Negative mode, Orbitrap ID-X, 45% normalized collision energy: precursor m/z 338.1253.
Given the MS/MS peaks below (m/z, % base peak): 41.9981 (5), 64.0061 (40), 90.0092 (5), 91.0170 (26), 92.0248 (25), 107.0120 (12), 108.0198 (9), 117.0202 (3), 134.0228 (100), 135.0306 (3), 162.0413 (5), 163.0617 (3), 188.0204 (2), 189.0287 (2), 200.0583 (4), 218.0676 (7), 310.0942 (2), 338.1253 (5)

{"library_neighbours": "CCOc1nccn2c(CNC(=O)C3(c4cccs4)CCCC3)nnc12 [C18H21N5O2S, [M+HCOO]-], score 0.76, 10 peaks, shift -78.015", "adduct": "[M-H]-", "formula": "C17H17N5O3", "rdbe": "12", "groups": "amide; ketone; benzene ring", "smiles": "CCOc1nccn2c(CNC(=O)c3ccc(C(C)=O)cc3)nnc12"}
